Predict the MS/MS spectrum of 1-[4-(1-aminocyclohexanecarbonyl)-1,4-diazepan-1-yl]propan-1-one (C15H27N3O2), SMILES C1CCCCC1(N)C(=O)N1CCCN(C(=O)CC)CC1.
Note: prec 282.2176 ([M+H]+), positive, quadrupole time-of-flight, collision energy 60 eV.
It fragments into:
m/z (Th)	Intensity
77.039	2
79.055	9
81.070	25
98.097	100
101.108	3
CCS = 162.1
